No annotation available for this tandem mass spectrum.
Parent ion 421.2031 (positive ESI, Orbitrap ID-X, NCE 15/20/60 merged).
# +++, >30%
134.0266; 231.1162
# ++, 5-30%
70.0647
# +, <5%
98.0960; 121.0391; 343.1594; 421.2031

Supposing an [M+H]+ ion, M works out to 421.2031 - 1.0073 = 420.1958 Da.
Elemental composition C19H28N6O3S (+3.5 ppm, RDBE 9), picked from 62 formulas within 5 ppm.
Working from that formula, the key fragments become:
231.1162 C10H19N2O2S+, loss of C9H10N4O
134.0266 C4H8NO2S+, loss of C15H21N5O
70.0647 C4H8N+, loss of C15H21N5O3S; pyrrolinium (proline/pyrrolidine immonium)
Substructure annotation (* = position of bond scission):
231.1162 *CC1CCN(S(=O)(=O)N2CCCC2)CC1
134.0266 *S(=O)(=O)N1CCCC1
70.0647 *N1CCCC1
These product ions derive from Cc1cc(C)n(-c2cc(OCC3CCN(S(=O)(=O)N4CCCC4)CC3)ncn2)n1, molecular formula C19H28N6O3S.
